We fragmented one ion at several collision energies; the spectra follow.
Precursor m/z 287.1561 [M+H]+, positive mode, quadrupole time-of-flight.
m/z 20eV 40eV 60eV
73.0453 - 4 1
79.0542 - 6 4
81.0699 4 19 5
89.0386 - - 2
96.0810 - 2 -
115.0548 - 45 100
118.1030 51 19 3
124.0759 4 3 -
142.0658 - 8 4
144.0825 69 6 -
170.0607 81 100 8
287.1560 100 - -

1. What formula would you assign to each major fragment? 170.0607 C11H8NO+; 144.0825 C7H11FNO+; 118.1030 C6H13FN+; 81.0699 C6H9+
2. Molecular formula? C17H19FN2O
3. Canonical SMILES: O=C(c1ccc(-c2ccccc2)[nH]1)N1CCCC(CF)C1
